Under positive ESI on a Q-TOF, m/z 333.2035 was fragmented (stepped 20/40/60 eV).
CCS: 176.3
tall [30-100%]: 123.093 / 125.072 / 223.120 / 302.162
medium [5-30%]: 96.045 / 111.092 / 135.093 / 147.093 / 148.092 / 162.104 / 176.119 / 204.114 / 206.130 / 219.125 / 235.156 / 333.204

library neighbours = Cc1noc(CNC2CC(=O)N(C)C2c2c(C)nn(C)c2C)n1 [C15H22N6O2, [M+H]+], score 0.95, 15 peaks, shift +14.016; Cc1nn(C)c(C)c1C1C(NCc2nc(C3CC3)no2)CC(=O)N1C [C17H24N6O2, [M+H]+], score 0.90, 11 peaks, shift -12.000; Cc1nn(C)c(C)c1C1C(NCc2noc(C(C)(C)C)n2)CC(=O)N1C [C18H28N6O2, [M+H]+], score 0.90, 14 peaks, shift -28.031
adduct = [M+H]+
neutral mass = 332.1961
candidate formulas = C16H24N6O2 (+0.5 ppm), C15H28N2O6 (+4.5 ppm), C14H29N4O3P (-4.5 ppm), C18H33ClOS (+6.5 ppm), C16H26F6 (+7.1 ppm); 25 CHNOPSFCl formulas within 10 ppm
formula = C16H24N6O2
fragments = 302.162 C15H20N5O2+; 223.120 C10H15N4O2+; 204.114 C11H14N3O+; 125.072 C6H9N2O+; 123.093 C7H11N2+
neutral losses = CH5N (methylamine) to 302.162
smiles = CCc1noc(CNC2CC(=O)N(C)C2c2c(C)nn(C)c2C)n1
